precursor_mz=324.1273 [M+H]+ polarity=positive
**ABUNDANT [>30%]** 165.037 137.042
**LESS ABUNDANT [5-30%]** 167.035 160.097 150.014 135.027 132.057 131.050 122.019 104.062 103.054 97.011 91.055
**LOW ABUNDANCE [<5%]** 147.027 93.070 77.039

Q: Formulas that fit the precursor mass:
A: C16H19ClFN3O (-0.1 ppm), C10H20F3NO7 (+2.6 ppm), C16H21NO4S (+2.8 ppm), C10H22N5O3PS (+6.0 ppm), C13H17N5O5 (-9.1 ppm); 43 CHNOPSFCl formulas within 10 ppm
Q: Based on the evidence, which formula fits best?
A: C16H21NO4S
Q: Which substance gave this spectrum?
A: 2-{1-[2-(3-methylthiophen-2-yl)cyclopropyl]-N-(oxan-4-yl)formamido}acetic acid
Q: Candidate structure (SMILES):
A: Cc1ccsc1C1CC1C(=O)N(CC(=O)O)C1CCOCC1
Q: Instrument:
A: Bruker timsTOF Pro 2
Q: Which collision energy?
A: stepped 20/40/60 eV
Q: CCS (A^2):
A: 173.2
